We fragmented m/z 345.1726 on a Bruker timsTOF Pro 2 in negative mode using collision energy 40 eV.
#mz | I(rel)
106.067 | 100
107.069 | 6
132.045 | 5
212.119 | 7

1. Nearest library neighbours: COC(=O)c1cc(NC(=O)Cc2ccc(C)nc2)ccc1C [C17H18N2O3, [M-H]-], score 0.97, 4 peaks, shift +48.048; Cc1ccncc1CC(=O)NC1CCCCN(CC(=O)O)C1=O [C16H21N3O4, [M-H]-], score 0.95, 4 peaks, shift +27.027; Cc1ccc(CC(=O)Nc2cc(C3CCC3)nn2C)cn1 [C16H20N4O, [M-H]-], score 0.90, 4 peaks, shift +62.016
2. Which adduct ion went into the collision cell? [M-H]-
3. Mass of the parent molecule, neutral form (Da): 346.1794
4. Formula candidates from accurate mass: C21H22N4O (+1.5 ppm), C12H25F3N4O4 (-8.4 ppm), C15H26F4O4 (+9.1 ppm); 45 CHNOPSFCl formulas within 10 ppm
5. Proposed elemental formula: C21H22N4O
6. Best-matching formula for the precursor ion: C21H21N4O-
7. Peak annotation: 212.119 C13H14N3-; 132.045 C8H6NO-; 106.067 C7H8N-
8. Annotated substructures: amide; benzene ring; pyridine; pyrazole
9. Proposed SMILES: Cc1ccc(CC(=O)Nc2c(C)c(C3CC3)nn2-c2ccccc2)cn1
